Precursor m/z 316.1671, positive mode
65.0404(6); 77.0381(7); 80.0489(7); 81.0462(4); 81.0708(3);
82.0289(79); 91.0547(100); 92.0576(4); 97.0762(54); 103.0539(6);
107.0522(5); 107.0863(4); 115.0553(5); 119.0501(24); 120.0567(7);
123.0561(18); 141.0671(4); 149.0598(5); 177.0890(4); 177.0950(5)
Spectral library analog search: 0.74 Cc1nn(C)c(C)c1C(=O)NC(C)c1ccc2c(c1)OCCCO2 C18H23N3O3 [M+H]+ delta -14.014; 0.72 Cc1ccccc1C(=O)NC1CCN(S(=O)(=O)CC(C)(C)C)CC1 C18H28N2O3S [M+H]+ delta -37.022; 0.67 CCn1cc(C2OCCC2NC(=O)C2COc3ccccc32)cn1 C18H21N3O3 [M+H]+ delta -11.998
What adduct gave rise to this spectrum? [M+H]+
Which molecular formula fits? C17H21N3O3
Which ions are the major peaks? 123.0561 C6H7N2O+, 119.0501 C8H7O+, 103.0539 C8H7+, 97.0762 C5H9N2+, 91.0547 C7H7+, 80.0489 C5H6N+, 77.0381 C6H5+, 65.0404 C5H5+
What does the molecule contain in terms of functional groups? amide, benzene ring, pyrazole
Proposed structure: Cc1c(C(=O)NC(C)c2ccc3c(c2)OCCCO3)cnn1C
Which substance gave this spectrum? N-[1-(3,4-dihydro-2H-1,5-benzodioxepin-7-yl)ethyl]-1,5-dimethyl-1H-pyrazole-4-carboxamide
Instrument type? Bruker timsTOF Pro 2
CE: 60 eV
Collision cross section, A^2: 181.1
